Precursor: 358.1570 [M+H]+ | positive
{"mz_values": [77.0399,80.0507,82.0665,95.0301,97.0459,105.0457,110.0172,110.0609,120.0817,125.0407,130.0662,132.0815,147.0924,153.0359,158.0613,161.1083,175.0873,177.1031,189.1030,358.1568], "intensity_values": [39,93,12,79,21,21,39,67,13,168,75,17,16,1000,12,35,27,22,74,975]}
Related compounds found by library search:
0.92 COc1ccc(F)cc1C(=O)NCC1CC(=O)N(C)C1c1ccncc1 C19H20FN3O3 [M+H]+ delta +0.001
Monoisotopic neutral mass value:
357.1489
Which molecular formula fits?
C19H20FN3O3
Product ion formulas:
153.0359 C8H6FO2+, 125.0407 C7H6FO+, 95.0301 C6H4F+
Structure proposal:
COc1cc(C(=O)NCC2CC(=O)N(C)C2c2ccncc2)ccc1F
Instrument:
Bruker timsTOF Pro 2
CE:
stepped 20/40/60 eV
CCS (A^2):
194.0
